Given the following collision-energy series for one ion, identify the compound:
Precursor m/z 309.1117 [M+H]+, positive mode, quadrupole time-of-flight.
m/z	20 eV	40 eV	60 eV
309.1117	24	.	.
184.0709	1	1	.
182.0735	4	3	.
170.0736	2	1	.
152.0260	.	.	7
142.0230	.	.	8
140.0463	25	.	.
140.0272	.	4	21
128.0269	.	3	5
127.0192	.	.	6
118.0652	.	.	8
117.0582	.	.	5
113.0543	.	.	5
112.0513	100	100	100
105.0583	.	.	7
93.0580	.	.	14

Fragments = 140.0463 C5H6N3O2+, 140.0272 C7H7ClN+, 112.0513 C4H6N3O+
Formula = C14H17ClN4O2
Smiles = C(=O)(Cn1ncn(C)c1=O)N(CCC)c1ccc(Cl)cc1
